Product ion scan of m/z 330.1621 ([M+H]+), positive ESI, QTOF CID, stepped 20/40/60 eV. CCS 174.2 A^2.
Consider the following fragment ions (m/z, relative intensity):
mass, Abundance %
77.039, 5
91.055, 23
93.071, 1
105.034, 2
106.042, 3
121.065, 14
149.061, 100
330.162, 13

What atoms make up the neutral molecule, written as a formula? C18H20FN3O2. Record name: 1-(3-fluoropyridin-2-yl)-4-(3-methoxy-4-methylbenzoyl)piperazine. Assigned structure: COc1cc(C(=O)N2CCN(c3ncccc3F)CC2)ccc1C.
